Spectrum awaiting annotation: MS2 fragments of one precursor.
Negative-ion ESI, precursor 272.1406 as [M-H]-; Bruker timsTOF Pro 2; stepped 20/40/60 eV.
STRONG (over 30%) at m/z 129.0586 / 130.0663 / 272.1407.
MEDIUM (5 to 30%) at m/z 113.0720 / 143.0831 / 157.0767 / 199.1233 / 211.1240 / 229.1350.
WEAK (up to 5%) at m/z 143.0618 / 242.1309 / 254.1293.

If [M-H]- is correct, the neutral compound is 272.1406 + 1.0073 = 273.1479 Da.
Formula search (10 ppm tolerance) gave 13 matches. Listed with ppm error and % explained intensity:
C7H21ClFN7O -0.5 ppm, 15%
C15H19N3O2 +0.5 ppm, 100%
C12H20FN3O3 -3.6 ppm, 29%
C8H16FN9O +6.2 ppm, 77%
C13H18F3N3 +9.5 ppm, 51%
The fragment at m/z 211.1240 argues against C8H16FN9O, since only C15H19N3O2 gives a fit, namely C14H15N2-.
With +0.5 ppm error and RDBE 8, C15H19N3O2 fits the fragments better than the alternatives.
Interpreting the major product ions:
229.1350 C14H17N2O-, loss of isocyanic acid (CHNO)
211.1240 C14H15N2-, loss of CH3NO2
199.1233 C13H15N2-, loss of C2H3NO2
143.0831 C6H11N2O2-, loss of C9H7N
130.0663 C9H8N-, loss of C6H10N2O2
129.0586 C9H7N-, loss of C6H11N2O2
113.0720 C5H9N2O-, loss of C10H9NO
Which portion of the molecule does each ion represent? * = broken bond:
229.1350 *C1C(C)OCCN1Cc1cccc2cc[nH]c12
143.0831 *N1CCOC(C)C1C(N)=O
130.0663 *Cc1cccc2cc[nH]c12
129.0586 *Cc1cccc2cc[nH]c12
It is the C15H19N3O2 compound drawn as CC1OCCN(Cc2cccc3cc[nH]c23)C1C(N)=O.
